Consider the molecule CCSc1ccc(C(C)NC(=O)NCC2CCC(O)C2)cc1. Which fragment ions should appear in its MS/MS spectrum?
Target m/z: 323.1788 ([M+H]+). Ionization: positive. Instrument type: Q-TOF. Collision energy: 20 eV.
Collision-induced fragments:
high [above 30% of base peak]	165.074 [C10H13S+]
mid [5-30%]	116.107 [C6H14NO+]; 141.102 [C7H13N2O+]; 167.070; 323.179 [C17H27N2O2S+]
low [below 5%]	81.070 [C6H9+]; 98.097 [C6H12N+]; 159.113 [C7H15N2O2+]; 305.169 [C17H25N2OS+]
Collision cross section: 183.0
